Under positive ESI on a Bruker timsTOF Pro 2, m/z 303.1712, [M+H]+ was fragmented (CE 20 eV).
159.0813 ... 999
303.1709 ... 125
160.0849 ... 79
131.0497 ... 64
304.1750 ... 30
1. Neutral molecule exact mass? 302.1630
2. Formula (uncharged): C17H22N2O3
3. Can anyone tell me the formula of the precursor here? C17H23N2O3+
4. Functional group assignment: amide; benzene ring; morpholine
5. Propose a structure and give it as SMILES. CNC(=O)C1CN(C(=O)c2ccc(C3CCC3)cc2)CCO1
